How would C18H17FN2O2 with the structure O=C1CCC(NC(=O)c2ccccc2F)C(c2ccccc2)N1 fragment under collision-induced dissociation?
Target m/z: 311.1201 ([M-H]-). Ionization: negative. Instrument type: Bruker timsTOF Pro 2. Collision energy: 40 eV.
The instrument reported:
[75.0240,24]
[75.0270,10]
[95.0305,100]
[132.0452,2]
[160.0402,2]
